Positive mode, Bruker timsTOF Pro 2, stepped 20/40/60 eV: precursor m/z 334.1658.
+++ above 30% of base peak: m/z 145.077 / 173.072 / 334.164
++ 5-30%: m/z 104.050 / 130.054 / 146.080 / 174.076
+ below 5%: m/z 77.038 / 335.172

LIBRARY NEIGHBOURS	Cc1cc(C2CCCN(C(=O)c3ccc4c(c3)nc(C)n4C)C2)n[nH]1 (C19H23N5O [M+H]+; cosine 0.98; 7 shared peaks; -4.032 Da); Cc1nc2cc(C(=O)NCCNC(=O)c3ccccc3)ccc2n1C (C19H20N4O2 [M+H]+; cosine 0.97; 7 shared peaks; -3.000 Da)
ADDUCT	[M+H]+
CANDIDATE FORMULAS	C19H19N5O (-1.3 ppm), C11H21ClFN9 (-2.2 ppm), C16H25F2NO2S (+3.4 ppm), C12H24N5O4P (+5.8 ppm); 33 CHNOPSFCl formulas within 10 ppm
FORMULA	C19H19N5O
PRECURSOR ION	C19H20N5O+
FRAGMENTS	173.072 C10H9N2O+; 145.077 C9H9N2+; 130.054 C8H6N2+
SMILES	Cc1nc2cc(C(=O)NCc3nc4ccccc4n3C)ccc2n1C
NAME	1,2-dimethyl-N-[(1-methyl-1H-1,3-benzodiazol-2-yl)methyl]-1H-1,3-benzodiazole-5-carboxamide
